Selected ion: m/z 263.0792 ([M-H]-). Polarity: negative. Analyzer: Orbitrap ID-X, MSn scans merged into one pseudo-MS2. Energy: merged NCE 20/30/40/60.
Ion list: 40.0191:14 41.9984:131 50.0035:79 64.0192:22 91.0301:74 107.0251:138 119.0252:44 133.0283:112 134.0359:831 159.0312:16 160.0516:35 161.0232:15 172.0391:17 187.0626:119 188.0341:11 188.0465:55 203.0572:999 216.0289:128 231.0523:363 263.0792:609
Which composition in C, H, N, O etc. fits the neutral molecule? C11H12N4O4
Putative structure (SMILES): COC(=O)C(C)NC(=O)c1ccc2[nH]c(=O)[nH]c2n1
Substance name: methyl (2S)-2-({2-oxo-1H,2H,3H-imidazo[4,5-b]pyridin-5-yl}formamido)propanoate
